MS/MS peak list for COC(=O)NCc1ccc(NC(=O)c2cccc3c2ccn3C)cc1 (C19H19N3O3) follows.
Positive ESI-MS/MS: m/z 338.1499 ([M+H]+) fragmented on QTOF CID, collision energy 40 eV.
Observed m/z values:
major	158.0606 [C10H8NO+]
moderate	130.0658 [C9H8N+] 132.0812 [C9H10N+]
minor	117.0579 [C8H7N+]
Collision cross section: 187.3
